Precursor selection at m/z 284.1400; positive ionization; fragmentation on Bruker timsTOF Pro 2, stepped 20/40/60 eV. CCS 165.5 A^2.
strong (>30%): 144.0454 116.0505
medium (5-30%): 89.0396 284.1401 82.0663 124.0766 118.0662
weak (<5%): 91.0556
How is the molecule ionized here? [M+H]+
What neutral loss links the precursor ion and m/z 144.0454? C7H12N2O
Which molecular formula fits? C16H17N3O2
Functional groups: amide, benzene ring, indole
2D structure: c1(C(=O)NCCc2c(C)noc2C)cccc2[nH]ccc12
Library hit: N-[2-(3,5-dimethyl-1,2-oxazol-4-yl)ethyl]-1H-indole-4-carboxamide
